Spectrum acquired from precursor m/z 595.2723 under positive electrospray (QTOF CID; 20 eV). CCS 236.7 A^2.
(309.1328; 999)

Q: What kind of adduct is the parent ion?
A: [2M+Na]+
Q: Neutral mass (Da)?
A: 286.1430
Q: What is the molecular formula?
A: C15H18N4O2
